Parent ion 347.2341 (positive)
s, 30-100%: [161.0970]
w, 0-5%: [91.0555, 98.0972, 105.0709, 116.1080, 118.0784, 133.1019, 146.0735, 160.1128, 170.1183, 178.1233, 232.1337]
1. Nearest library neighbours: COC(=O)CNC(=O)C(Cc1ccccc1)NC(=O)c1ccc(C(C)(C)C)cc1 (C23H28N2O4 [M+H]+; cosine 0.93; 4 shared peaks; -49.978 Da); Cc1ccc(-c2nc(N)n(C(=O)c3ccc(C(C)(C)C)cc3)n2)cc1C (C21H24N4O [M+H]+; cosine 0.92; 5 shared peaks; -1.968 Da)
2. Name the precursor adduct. [M+H]+
3. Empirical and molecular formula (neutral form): C20H30N2O3
4. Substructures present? amide; benzene ring; morpholine
5. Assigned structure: CC1CN(C(=O)CCNC(=O)c2ccc(C(C)(C)C)cc2)CC(C)O1
6. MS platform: Bruker timsTOF Pro 2
7. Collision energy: 40 eV
8. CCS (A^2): 199.0
